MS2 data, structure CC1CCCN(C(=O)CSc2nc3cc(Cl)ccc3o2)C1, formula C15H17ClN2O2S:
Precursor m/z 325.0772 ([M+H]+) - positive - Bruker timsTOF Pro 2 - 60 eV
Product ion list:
111.000 999
98.097 708 C6H12N+
154.006 466 C7H5ClNO+
112.112 394 C7H14N+
102.034 376 C7H4N+
144.085 232 C7H14NS+
75.023 223
